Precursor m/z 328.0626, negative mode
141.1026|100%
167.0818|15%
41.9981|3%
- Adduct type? [M-H]-
- Formula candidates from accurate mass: C14H17Cl2N3O2 (+0.3 ppm), C13H17ClN3O3P (+0.8 ppm), C13H11N7O2S (+1.2 ppm), C10H9F6N5O (-3.8 ppm), C11H21FNO3PS2 (+4.3 ppm); 41 CHNOPSFCl formulas within 5 ppm
- Molecular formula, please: C14H17Cl2N3O2
- Give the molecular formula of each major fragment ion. 167.0818 C8H11N2O2-; 41.9981 CNO-
- Diagnostic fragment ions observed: 41.9981 = cyanate
- Deduced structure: O=C(NNC(=O)C1CCCCC1)Nc1ccc(Cl)c(Cl)c1
- Instrument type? Orbitrap ID-X
- Collision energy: NCE 30%
